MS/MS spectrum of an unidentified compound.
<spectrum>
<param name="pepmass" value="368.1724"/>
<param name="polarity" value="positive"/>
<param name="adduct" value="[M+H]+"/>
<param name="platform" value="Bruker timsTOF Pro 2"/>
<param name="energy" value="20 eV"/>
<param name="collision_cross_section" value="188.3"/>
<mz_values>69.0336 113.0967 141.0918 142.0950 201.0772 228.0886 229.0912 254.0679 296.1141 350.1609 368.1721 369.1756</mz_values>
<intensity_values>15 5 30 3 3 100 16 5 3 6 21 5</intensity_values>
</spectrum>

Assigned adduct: [M+H]+. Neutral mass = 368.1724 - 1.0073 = 367.1651 Da.
The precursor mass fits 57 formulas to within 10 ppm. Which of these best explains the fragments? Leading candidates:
C11H23ClFN9O2 +1.1 ppm, 97%
C19H21N5O3 +1.9 ppm, 96%
C15H26FNO8 +2.4 ppm, 96%
C17H26N3O4P -2.6 ppm, 96%
Candidate C19H21N5O3 preferred (+1.9 ppm, RDBE 12); candidates such as C11H23ClFN9O2 achieve the same coverage only with more heteroatom kinds.
Here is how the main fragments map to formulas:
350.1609 C19H20N5O2+, loss of water (H2O)
228.0886 C11H10N5O+, loss of C8H12O2
141.0918 C8H13O2+, loss of C11H9N5O
113.0967 C7H13O+, loss of C12H9N5O2
69.0336 C4H5O+, loss of C15H17N5O2
These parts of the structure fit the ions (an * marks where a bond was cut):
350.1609 *CCC(C(=O)Nc1ccccc1-n1ncc2c(=O)[nH]cnc21)C(*)C(C)C
228.0886 *Nc1ccccc1-n1ncc2c(=O)[nH]cnc21
141.0918 *C(=O)C1CCOC1C(C)C
113.0967 *C1CCOC1C(C)C
We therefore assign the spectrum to CC(C)C1OCCC1C(=O)Nc1ccccc1-n1ncc2c(=O)[nH]cnc21, a compound of formula C19H21N5O3.
